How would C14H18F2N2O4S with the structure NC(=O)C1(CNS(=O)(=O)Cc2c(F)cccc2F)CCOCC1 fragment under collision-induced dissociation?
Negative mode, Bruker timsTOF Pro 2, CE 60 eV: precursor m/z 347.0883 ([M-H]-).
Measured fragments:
- TALL, over 30%: 98.061,108.045,110.041,110.061,126.055,127.036,128.072,134.041,138.036
- MEDIUM, 5 to 30%: 63.963,64.970,83.050,91.981,102.035,186.003
- SHORT, up to 5%: 80.050,90.033,120.027,159.037,190.103
